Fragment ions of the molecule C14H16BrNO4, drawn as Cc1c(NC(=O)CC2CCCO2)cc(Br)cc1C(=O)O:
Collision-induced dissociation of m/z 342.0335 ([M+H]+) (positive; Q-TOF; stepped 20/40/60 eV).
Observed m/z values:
strong (>30%): 71.0493 [C4H7O+] 211.9711 [C8H7BrNO+]
medium (5-30%): 149.0473 [C8H7NO2+] 183.9770 [C7H7BrN+] 231.9784 [C11H7BrN+]
weak (<5%): 93.0584 [C6H7N+] 104.0504 [C7H6N+] 105.0574 [C7H7N+] 113.0593 [C6H9O2+] 177.0421 [C9H7NO3+]
Ion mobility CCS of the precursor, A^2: 173.7
